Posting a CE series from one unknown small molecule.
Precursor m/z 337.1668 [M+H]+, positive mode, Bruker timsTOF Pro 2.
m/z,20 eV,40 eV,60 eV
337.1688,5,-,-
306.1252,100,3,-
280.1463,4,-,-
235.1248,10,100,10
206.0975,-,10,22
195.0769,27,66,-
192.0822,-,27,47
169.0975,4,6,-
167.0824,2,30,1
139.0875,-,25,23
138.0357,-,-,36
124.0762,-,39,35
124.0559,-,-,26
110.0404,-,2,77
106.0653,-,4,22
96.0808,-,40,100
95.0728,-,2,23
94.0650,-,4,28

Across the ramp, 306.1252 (C15H17FN3O3+) is the base peak at the low end and 96.0808 (C6H10N+) at the high end.
Major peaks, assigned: 306.1252 C15H17FN3O3+, 235.1248 C13H16FN2O+, 206.0975 C12H13FNO+, 195.0769 C9H11N2O3+, 192.0822 C11H11FNO+, 138.0357 C7H5FNO+, 124.0762 C7H10NO+, 124.0559 C7H7FN+. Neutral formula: C16H21FN4O3. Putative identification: N-(4-fluorophenyl)-1-{2-[(methylcarbamoyl)amino]-2-oxoethyl}piperidine-4-carboxamide. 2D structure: CNC(=O)NC(=O)CN1CCC(C(=O)Nc2ccc(F)cc2)CC1.
